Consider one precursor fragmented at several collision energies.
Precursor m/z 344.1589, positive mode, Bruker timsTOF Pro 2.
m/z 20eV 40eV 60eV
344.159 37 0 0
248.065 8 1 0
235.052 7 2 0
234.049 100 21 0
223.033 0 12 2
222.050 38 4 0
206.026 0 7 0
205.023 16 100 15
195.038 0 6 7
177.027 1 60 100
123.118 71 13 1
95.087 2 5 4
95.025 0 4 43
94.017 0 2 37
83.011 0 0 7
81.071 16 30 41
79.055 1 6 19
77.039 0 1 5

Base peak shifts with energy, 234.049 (C8H7F3N3O2+) first, then 177.027 (C6H4F3N2O+) at the top of the ramp.
Q: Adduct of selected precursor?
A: [M+H]+
Q: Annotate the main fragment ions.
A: 234.049 C8H7F3N3O2+, 222.050 C7H7F3N3O2+, 205.023 C7H4F3N2O2+, 177.027 C6H4F3N2O+, 123.118 C9H15+, 81.071 C6H9+
Q: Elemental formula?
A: C16H20F3N3O2
Q: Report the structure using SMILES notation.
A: CC(C)C1N(C(=O)c2ccc(OCC(F)(F)F)nn2)CC12CCC2
Q: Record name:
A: 1-(propan-2-yl)-2-[6-(2,2,2-trifluoroethoxy)pyridazine-3-carbonyl]-2-azaspiro[3.3]heptane
